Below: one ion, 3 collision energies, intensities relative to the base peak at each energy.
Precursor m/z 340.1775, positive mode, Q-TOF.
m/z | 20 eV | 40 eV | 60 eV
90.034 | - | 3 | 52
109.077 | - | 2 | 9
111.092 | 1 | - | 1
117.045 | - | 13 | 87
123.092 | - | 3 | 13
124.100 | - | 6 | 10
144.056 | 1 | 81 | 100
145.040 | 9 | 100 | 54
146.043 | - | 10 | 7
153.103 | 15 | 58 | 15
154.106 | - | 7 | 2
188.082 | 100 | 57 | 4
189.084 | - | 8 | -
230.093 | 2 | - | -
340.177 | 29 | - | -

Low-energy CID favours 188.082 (C10H10N3O+), whereas high-energy CID favours 144.056 (C8H6N3+).
Question: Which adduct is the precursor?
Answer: [M+H]+
Question: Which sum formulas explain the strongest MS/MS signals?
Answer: 188.082 C10H10N3O+; 153.103 C8H13N2O+; 145.040 C8H5N2O+; 144.056 C8H6N3+; 123.092 C7H11N2+; 117.045 C7H5N2+; 90.034 C6H4N+
Question: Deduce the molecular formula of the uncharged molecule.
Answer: C18H21N5O2
Question: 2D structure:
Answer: Cc1nn(C)c(C)c1C1COCCN1C(=O)c1cccc2cn[nH]c12
